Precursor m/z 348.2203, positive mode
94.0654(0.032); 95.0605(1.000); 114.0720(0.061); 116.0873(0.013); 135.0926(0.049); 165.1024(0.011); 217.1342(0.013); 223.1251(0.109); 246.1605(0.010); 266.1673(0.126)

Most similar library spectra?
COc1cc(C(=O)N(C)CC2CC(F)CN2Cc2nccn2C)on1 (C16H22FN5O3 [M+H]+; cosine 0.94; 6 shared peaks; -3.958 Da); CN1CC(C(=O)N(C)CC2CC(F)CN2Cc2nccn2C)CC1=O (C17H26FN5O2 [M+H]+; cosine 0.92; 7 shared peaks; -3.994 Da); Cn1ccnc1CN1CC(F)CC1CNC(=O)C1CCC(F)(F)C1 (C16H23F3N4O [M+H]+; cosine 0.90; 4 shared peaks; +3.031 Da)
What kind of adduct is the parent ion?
[M+H]+
Formula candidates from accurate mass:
C17H33NO4S (0.0 ppm), C16H31FN3O2P (-2.2 ppm), C18H26FN5O (+2.5 ppm), C17H34ClN3S (-9.1 ppm); 18 CHNOPSFCl formulas within 10 ppm
Provide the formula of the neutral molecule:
C18H26FN5O
From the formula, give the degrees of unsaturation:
8
Canonical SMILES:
CN(CC1CC(F)CN1Cc1nccn1C)C(=O)C1(C#N)CCCC1
MS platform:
Bruker timsTOF Pro 2
Energy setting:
40 eV
CCS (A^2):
176.1
